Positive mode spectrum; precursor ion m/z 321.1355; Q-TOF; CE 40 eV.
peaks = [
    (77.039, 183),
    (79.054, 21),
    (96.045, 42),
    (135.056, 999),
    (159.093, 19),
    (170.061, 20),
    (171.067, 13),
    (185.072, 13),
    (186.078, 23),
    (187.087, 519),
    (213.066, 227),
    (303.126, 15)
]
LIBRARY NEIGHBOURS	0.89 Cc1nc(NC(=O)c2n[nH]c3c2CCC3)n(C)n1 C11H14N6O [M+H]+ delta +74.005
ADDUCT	[M+H]+
FORMULA	C18H16N4O2
PRECURSOR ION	C18H17N4O2+
FRAGMENTS	213.066 C12H9N2O2+, 187.087 C11H11N2O+, 135.056 C7H7N2O+
DIAGNOSTIC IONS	77.039 = phenyl
SMILES	[nH]1nc(C(=O)Nc2cccc(Oc3ccncc3)c2)cc1C1CC1
